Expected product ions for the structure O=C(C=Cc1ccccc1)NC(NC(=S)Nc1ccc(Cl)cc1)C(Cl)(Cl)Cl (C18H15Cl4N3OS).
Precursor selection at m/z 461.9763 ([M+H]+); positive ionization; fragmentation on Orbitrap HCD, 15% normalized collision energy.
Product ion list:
[(131.049 100.0%) | (148.076 22.3%) | (187.009 23.7%) | (275.975 2.9%) | (317.051 5.8%)]
